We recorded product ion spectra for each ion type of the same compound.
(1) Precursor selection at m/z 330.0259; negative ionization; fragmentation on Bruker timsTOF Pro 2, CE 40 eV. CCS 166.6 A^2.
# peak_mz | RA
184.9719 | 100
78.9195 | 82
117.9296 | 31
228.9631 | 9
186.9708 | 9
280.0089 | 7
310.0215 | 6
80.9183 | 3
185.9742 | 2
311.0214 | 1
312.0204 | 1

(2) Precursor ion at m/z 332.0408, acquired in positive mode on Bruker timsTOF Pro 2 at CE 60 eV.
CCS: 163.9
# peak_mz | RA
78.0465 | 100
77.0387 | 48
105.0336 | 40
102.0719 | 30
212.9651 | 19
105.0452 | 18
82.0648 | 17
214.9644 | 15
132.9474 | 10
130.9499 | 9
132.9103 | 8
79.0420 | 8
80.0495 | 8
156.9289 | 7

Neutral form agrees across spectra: 331.0332 from 330.0259 as [M-H]-, 331.0335 from 332.0408 as [M+H]+.
Question: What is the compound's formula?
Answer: C12H15BrFN3O2
Question: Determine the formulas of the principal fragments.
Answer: from the [M-H]- precursor, 310.0215 C12H13BrN3O2-, 280.0089 C11H11BrN3O-, 228.9631 C7H6BrN2O2-, 184.9719 C6H6BrN2-, 78.9195 Br-
Question: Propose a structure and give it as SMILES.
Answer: O=C(c1[nH]nc(C2CC2)c1Br)N1CC(F)CC1CO
